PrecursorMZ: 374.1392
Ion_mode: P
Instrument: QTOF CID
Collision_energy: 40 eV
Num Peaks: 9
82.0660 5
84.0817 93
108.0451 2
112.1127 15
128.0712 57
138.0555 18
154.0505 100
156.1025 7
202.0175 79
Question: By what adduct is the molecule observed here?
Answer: [M+H]+
Question: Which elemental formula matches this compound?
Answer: C15H23N3O6S
Question: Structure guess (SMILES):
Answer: C1CC(NS(=O)(=O)c2cc(C(=O)OC)n(C)c2)CCN1C(=O)OCC
